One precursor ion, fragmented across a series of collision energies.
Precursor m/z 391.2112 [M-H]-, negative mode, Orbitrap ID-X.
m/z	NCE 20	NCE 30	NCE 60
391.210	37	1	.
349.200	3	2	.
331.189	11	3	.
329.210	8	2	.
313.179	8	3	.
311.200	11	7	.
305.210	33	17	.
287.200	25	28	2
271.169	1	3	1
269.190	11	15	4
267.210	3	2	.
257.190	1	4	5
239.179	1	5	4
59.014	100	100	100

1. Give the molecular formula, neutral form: C22H32O6
2. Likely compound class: Prenol lipids / Diterpenoids
3. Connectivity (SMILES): CC(=O)OCC(=CC(=O)O)CCC1C(C=O)=CC(O)C2C(C)(C)CCCC12C
4. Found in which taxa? Acritopappus confertus
